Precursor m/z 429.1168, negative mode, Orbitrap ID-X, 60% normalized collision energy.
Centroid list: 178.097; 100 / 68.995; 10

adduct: [M+Cl]-
candidate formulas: C18H23FN4O3S (-0.2 ppm), C19H29Cl2FO3 (-1.0 ppm), C23H20F2N2O2 (-4.8 ppm); 68 CHNOPSFCl formulas within 5 ppm
formula: C18H23FN4O3S
groups: sulfonamide; benzene ring; piperidine; pyrimidine; aryl fluoride
smiles: Cc1cc(S(=O)(=O)NCCOc2cc(N3CCCCC3)ncn2)ccc1F
